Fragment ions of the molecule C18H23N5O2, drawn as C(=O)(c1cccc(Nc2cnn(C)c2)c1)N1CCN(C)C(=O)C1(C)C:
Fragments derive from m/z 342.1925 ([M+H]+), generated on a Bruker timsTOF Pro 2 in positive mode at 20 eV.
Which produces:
172.088	4
200.082	100
257.141	20
314.198	6
342.194	6
CCS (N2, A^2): 184.6
